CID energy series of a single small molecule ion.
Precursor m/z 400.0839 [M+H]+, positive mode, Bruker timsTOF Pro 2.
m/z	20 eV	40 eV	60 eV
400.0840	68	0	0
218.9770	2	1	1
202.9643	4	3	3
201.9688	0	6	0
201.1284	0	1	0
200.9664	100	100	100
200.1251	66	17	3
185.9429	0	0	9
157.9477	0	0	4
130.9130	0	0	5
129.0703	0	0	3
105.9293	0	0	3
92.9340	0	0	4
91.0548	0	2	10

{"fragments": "200.9664 C6H6BrN2O+; 200.1251 C11H16F2N+", "formula": "C17H20BrF2N3O", "smiles": "CCc1n[nH]c(C(=O)N(C)C(CCc2ccccc2)C(F)F)c1Br"}
